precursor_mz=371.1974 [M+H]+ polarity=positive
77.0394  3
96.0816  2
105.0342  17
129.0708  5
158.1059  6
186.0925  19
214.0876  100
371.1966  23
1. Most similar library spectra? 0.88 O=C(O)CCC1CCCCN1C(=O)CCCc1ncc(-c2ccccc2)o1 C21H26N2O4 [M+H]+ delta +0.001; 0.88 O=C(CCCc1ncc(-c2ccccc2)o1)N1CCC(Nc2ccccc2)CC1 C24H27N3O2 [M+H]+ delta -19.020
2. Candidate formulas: C21H26N2O4 (+2.3 ppm), C14H23FN8O3 (+6.5 ppm), C14H31FN4O2S2 (+7.8 ppm); 59 CHNOPSFCl formulas within 10 ppm
3. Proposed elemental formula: C21H26N2O4
4. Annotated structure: O=C(O)CCC1CCCN(C(=O)CCCc2ncc(-c3ccccc3)o2)C1
5. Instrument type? Bruker timsTOF Pro 2
6. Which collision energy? stepped 20/40/60 eV
7. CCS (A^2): 195.2
